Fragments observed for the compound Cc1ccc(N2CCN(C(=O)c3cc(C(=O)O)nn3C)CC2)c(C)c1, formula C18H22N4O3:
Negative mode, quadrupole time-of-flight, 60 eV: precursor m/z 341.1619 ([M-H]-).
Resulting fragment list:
144.081 : 3
130.066 : 8
95.024 : 6
91.029 : 2
81.047 : 100
79.031 : 3
